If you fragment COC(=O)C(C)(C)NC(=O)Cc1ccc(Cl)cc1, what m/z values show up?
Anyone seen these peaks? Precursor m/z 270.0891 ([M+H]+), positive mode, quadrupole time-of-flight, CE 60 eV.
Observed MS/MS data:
ProductMz abundance Ion
125.016 1.000 C7H6Cl+
99.000 0.150
90.047 0.090 C7H6+
89.039 0.236 C7H5+
Collision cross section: 158.3
